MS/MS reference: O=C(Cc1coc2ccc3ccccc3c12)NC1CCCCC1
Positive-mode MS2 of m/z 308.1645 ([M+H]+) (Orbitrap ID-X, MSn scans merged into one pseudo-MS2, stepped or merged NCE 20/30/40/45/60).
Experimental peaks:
5-30%	152.0620 [C12H8+]; 155.0854 [C12H11+]; 181.0648 [C13H9O+]; 183.0804 [C13H11O+]; 308.1660
30-100%	65.0385 [C5H5+]; 91.0541; 119.0489
